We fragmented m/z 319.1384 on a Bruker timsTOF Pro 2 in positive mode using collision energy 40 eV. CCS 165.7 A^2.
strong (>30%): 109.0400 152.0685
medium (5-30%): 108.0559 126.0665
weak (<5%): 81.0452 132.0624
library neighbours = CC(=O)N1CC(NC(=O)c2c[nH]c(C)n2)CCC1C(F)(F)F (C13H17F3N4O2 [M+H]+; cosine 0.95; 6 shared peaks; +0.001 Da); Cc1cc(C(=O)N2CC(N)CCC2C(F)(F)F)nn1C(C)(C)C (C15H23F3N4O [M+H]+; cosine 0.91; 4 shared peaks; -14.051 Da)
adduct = [M+H]+
formula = C13H17F3N4O2
fragments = 152.0685 C6H9F3N+, 126.0665 C5H8N3O+, 109.0400 C5H5N2O+
groups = amide; piperidine; imidazole; trifluoromethyl
name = N-[1-acetyl-6-(trifluoromethyl)piperidin-3-yl]-1-methyl-1H-imidazole-4-carboxamide
smiles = CC(=O)N1CC(NC(=O)c2cn(C)cn2)CCC1C(F)(F)F
